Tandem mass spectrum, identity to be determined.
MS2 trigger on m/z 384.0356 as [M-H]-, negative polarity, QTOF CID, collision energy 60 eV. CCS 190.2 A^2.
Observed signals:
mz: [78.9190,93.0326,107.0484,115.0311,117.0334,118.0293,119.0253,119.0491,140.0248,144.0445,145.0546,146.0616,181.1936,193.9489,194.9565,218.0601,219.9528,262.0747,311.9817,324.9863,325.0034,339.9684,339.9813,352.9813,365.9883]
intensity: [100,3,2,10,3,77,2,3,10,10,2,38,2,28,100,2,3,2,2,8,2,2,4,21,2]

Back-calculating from [M-H]-, 384.0356 + 1.0073 yields a neutral mass of 385.0429 Da.
The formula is C18H16BrN3O2 (+0.7 ppm, RDBE 12).
Interpretation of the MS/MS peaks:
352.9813 C16H8BrN3O2-, loss of C2H7
219.9528 C8H3BrN3-, loss of C10H12O2
194.9565 C7H4BrN2-, loss of C11H11NO2
193.9489 C7H3BrN2-, loss of C11H12NO2
146.0616 C9H8NO-, loss of C9H7BrN2O
144.0445 C9H6NO-, loss of C9H9BrN2O
140.0248 C8H2N3-, loss of C10H13BrO2
115.0311 C7H3N2-, loss of C11H12BrNO2
78.9190 Br-, loss of C18H15N3O2; bromide
Result: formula C18H16BrN3O2, SMILES COc1ccc(C2(NC(=O)c3c[nH]c4ncc(Br)cc34)CC2)cc1
